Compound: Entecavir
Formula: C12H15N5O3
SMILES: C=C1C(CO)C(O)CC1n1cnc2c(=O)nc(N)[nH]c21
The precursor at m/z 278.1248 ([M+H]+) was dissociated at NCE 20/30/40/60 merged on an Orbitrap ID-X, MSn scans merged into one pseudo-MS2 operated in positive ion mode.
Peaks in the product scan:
mz,intensity
43.029,8
55.029,12
79.054,5
80.024,5
81.070,7
82.040,4
110.035,15
128.045,7
135.030,18
152.057,100
153.041,34
278.125,12
